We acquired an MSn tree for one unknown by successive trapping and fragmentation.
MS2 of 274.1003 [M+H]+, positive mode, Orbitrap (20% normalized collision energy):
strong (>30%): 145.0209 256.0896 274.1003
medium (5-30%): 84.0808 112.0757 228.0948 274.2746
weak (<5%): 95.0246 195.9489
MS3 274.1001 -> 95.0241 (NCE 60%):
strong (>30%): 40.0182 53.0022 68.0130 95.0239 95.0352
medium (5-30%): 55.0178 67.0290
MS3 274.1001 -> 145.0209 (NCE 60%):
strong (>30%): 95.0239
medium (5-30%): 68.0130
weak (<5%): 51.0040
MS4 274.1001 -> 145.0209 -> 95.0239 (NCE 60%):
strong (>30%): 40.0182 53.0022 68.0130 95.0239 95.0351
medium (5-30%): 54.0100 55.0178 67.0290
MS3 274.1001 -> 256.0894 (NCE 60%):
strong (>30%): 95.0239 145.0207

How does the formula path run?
C11H14F2N3O3+ -(C7H11F2NO2)-> C4H3N2O+
C11H14F2N3O3+ -(C6H11NO2)-> C5H3F2N2O+ -(CF2)-> C4H3N2O+
C11H14F2N3O3+ -(H2O)-> C11H12F2N3O2+
- Top-ranked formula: C11H13F2N3O3
- Putative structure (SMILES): O=C(O)C1CCCN(C(=O)c2cnn(C(F)F)c2)C1
